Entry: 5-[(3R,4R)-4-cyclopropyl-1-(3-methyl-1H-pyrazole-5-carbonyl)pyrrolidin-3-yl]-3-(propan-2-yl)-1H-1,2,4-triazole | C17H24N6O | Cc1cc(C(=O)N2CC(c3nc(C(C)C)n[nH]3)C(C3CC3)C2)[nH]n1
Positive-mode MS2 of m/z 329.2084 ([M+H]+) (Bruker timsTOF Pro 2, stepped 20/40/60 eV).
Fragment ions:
109.040 58
110.097 2
112.088 5
138.103 3
150.103 4
162.103 2
192.150 20
204.151 4
221.177 33
329.209 100
CCS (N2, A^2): 182.3
